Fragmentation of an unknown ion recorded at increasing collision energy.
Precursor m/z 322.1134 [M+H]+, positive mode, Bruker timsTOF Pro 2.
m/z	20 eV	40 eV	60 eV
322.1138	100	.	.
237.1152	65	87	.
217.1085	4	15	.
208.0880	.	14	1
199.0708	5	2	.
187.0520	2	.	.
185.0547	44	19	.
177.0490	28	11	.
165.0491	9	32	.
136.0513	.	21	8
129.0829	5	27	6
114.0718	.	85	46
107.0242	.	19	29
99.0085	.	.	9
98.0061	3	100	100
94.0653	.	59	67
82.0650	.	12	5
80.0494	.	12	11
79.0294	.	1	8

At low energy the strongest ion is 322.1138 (C14H17FN5OS+), but at high energy 98.0061 (C4H4NS+) outgrows it.
Write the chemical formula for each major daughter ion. 237.1152 C11H14FN4O+, 217.1085 C11H13N4O+, 208.0880 C10H11FN3O+, 185.0547 C8H10FN2S+, 136.0513 C6H6N3O+, 129.0829 C6H10FN2+, 114.0718 C6H9FN+, 107.0242 C5H3N2O+. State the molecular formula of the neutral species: C14H16FN5OS. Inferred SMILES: O=C(NCC1CC(F)CN1Cc1nccs1)c1ccnnc1.
